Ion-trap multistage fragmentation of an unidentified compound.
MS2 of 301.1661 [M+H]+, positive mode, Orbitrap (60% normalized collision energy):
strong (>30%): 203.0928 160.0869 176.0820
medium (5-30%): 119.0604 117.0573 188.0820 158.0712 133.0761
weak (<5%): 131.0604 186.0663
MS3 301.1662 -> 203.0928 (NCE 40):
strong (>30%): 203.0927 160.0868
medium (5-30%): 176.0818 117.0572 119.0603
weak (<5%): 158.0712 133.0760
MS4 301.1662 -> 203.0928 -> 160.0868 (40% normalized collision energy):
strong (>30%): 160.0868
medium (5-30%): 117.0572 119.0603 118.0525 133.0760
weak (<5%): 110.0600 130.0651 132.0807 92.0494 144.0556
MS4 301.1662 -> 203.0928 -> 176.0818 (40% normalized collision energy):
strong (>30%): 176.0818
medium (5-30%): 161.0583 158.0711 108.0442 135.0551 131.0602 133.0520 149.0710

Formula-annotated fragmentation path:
C16H21N4O2+ -(C6H10O)-> C10H11N4O+ -(CHNO)-> C9H10N3+
C16H21N4O2+ -(C6H10O)-> C10H11N4O+ -(CHN)-> C9H10N3O+
Formula	C16H20N4O2
Smiles	Cn1cc(-c2cncc(C(=O)NC3CCC(O)CC3)c2)cn1
